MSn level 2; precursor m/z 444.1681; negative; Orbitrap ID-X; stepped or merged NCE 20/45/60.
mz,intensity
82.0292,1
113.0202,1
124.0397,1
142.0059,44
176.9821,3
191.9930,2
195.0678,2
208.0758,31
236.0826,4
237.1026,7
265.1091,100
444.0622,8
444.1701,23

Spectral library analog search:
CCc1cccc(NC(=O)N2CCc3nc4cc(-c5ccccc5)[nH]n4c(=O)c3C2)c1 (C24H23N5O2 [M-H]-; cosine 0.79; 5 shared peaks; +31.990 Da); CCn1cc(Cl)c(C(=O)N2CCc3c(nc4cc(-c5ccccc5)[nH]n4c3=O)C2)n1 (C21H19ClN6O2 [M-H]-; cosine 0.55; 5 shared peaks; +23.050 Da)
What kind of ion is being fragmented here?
[M-H]-
Composition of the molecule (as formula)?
C24H23N5O4
Formula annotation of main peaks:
265.1091 C15H13N4O-, 237.1026 C15H13N2O-, 236.0826 C14H10N3O-
Key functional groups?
methoxy, urea, benzene ring, pyrazole, pyrimidine
Inferred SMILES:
COc1cc(NC(=O)N2CCc3c(nc4cc(-c5ccccc5)[nH]n4c3=O)C2)cc(OC)c1
